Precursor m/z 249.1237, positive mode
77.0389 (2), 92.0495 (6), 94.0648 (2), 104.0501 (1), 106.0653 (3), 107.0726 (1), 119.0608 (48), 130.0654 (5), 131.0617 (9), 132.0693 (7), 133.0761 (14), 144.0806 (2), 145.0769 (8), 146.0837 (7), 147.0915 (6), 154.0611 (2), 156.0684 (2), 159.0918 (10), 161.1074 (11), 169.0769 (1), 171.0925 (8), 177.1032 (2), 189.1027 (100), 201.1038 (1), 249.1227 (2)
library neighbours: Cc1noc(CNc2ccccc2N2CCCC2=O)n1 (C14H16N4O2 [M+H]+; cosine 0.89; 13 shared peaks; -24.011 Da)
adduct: [M+H]+
candidate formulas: C13H16N2O3 (+1.3 ppm), C11H18F2N2S (+2.2 ppm), C8H17ClN6O (+4.8 ppm), C11H13FN6 (-8.7 ppm); 11 CHNOPSFCl formulas within 10 ppm
formula: C13H16N2O3
smiles: C1(=O)CCCN1c1ccccc1NC(=O)COC
instrument: Bruker timsTOF Pro 2
collision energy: stepped 20/40/60 eV
ccs: 151.7
